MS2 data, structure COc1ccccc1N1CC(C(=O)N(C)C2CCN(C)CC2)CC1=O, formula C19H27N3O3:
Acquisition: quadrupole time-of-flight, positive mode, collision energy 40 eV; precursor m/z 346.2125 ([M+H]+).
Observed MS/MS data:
98.097	100 = C6H12N+
136.076	89 = C8H10NO+
121.053	34 = C7H7NO+
120.045	12 = C7H6NO+
70.066	6 = C4H8N+
162.092	5 = C10H12NO+
183.150	4 = C10H19N2O+
96.081	4 = C6H10N+
190.087	3 = C11H12NO2+
152.108	2 = C9H14NO+
118.066	2 = C8H8N+
Ion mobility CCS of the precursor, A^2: 183.8
